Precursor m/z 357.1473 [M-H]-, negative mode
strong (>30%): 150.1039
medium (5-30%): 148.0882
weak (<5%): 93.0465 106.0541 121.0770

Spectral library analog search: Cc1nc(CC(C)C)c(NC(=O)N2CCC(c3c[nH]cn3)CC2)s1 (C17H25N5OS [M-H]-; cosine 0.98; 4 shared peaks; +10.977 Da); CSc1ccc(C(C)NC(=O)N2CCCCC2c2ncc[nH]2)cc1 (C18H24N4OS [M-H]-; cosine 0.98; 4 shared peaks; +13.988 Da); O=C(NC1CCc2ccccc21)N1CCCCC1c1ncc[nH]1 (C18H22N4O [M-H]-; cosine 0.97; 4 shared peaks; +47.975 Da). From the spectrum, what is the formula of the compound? C19H23ClN4O. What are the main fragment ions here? 150.1039 C8H12N3-, 148.0882 C8H10N3-. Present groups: urea, benzene ring, piperidine, pyrazole, aryl chloride. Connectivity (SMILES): O=C(NC1CC(c2ccc(Cl)cc2)C1)N1CCC(c2ccn[nH]2)CC1. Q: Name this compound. 4-(1H-pyrazol-5-yl)-N-[(1r,3r)-3-(4-chlorophenyl)cyclobutyl]piperidine-1-carboxamide. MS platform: Bruker timsTOF Pro 2. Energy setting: 20/40/60 eV combined. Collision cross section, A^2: 187.2.
